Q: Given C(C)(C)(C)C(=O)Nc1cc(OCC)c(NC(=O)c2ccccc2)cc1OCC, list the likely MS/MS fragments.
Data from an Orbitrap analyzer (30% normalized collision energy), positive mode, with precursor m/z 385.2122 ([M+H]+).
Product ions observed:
m/z | height (%)
--- | ---
57.0695 | 84
105.0330 | 100
179.0812 | 2
196.1200 | 59
254.1039 | 2
272.1146 | 6
280.1775 | 6
283.1436 | 9
300.1464 | 8
301.1541 | 50
385.2088 | 2
